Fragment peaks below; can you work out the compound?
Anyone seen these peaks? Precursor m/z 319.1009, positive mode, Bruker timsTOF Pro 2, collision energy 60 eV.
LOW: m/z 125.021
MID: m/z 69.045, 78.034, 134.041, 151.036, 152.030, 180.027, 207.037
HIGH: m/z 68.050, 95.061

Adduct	[M+H]+
Formula	C15H12F2N4O2
Smiles	O=C(OCCc1cn[nH]c1)c1c[nH]nc1-c1c(F)cccc1F
